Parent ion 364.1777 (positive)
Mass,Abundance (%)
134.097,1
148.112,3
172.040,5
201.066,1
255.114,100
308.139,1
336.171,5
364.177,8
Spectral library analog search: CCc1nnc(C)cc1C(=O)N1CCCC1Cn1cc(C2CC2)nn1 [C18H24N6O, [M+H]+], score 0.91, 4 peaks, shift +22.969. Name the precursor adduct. [M+H]+. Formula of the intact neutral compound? C20H21N5O2. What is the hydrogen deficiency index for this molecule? 13. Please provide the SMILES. O=C(c1cc2ccccc2[nH]c1=O)N1CCCC1Cn1cc(C2CC2)nn1. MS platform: Bruker timsTOF Pro 2. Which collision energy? 20 eV. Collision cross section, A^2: 185.1.
